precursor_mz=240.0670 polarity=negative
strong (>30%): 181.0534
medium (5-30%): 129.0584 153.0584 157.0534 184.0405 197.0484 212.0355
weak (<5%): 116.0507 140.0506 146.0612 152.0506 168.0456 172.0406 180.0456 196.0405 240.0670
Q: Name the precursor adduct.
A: [M-H]-
Q: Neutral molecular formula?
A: C14H11NO3
Q: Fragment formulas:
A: 197.0484 C12H7NO2-; 196.0405 C12H6NO2-; 181.0534 C12H7NO-; 153.0584 C11H7N-
Q: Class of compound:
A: Organoheterocyclic compounds > Indoles and derivatives
Q: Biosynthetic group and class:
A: Alkaloids / Tryptophan alkaloids / Carbazole alkaloids
Q: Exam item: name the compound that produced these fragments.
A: Clausine E
Q: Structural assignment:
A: c1(O)cc(C(=O)OC)cc2c1[nH]c1ccccc12
Q: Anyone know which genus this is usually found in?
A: Clausena
Q: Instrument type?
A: Orbitrap ID-X
Q: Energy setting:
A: NCE 60%
